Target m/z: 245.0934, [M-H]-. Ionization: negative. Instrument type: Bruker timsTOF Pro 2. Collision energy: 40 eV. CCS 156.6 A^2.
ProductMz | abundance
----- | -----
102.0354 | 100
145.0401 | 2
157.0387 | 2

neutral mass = 246.1004
candidate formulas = C13H14N2O3 (+1.0 ppm), C11H16F2N2S (+1.8 ppm), C9H18F3O2P (+4.2 ppm), C8H14F4N2O2 (+6.2 ppm); 15 CHNOPSFCl formulas within 10 ppm
formula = C13H14N2O3
fragments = 102.0354 C7H4N-
smiles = N#Cc1cccc(C(=O)NCC2(O)CCOC2)c1
